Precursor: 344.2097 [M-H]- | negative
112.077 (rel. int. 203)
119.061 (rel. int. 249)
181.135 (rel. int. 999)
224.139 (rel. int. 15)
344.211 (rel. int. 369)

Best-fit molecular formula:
C18H27N5O2
Write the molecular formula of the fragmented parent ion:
C18H26N5O2-
Candidate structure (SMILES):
C1C(C(=O)NCC2CC2)CCCN1C(=O)NC1CCCc2cn[nH]c21
Name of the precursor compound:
N3-(cyclopropylmethyl)-N1-(4,5,6,7-tetrahydro-1H-indazol-7-yl)piperidine-1,3-dicarboxamide
Instrument:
Bruker timsTOF Pro 2
Energy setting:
20/40/60 eV combined
Collision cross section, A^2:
182.7
